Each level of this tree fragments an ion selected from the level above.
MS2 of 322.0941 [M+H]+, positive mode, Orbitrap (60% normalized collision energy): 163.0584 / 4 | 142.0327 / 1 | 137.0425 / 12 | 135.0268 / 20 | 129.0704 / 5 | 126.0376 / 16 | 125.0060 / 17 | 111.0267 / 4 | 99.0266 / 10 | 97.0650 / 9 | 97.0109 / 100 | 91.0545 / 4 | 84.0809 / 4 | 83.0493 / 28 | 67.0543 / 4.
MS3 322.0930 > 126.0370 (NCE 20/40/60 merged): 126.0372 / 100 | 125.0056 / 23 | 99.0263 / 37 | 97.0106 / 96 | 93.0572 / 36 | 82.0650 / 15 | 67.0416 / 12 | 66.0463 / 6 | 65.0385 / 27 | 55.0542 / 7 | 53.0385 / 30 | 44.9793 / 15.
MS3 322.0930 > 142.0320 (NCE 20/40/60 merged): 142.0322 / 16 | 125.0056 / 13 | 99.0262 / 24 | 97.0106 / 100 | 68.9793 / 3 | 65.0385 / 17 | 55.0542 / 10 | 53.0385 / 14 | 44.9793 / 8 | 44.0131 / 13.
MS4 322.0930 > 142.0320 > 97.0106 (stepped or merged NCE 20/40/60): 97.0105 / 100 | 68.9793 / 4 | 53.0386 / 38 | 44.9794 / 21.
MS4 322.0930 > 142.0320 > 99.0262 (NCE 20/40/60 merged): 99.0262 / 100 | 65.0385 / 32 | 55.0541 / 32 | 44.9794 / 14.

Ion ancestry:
C16H20NO2S2+ -(C10H12O2S)-> C6H8NS+
C16H20NO2S2+ -(C10H12OS)-> C6H8NOS+ -(CH3NO)-> C5H5S+
C16H20NO2S2+ -(C10H12OS)-> C6H8NOS+ -(CHNO)-> C5H7S+
Question: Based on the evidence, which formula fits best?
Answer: C16H19NO2S2
Question: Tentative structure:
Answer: O=C(Cc1cccs1)NCC1(c2cccs2)CCOCC1
